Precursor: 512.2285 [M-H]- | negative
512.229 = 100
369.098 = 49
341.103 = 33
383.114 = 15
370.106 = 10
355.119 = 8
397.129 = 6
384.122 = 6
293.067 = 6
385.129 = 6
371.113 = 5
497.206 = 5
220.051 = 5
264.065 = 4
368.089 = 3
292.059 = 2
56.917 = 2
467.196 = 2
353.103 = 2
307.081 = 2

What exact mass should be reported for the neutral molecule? 513.2376
Formula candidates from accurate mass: C29H39NO3S2 (-2.6 ppm), C17H37ClN9O5P (+2.7 ppm), C29H31N5O4 (-3.6 ppm), C26H34F3NO6 (+3.8 ppm); 116 CHNOPSFCl formulas within 5 ppm
Assigned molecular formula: C29H31N5O4
Main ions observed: 397.129 C23H17N4O3-, 383.114 C22H15N4O3-, 369.098 C21H13N4O3-, 355.119 C21H15N4O2-, 341.103 C20H13N4O2-
Which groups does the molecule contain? amide, methoxy, tertiary amine, aniline nitrogen, benzene ring, morpholine, pyrimidine
Deduced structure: COc1cc2c(Nc3ccc(NC(=O)c4ccccc4)cc3)ncnc2cc1OCCCN1CCOCC1
Instrument: Orbitrap ID-X
CE: merged NCE 20/45/60
